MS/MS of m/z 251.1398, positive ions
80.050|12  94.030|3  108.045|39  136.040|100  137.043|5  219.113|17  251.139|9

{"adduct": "[M+H]+", "formula": "C13H18N2O3", "neutral_losses": "CH4O (methanol) to 219.113", "rdbe": "6", "name": "N,5-dicyclopropyl-N-(2-methoxyethyl)-1,3-oxazole-4-carboxamide", "smiles": "COCCN(C(=O)c1ncoc1C1CC1)C1CC1", "instrument": "Bruker timsTOF Pro 2", "collision_energy": "stepped 20/40/60 eV", "ccs": "154.2"}
